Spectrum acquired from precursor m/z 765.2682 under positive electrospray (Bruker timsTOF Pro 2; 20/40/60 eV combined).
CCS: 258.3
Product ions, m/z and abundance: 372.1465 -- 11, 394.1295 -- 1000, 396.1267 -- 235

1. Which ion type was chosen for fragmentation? [2M+Na]+
2. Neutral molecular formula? C20H22ClN3O2
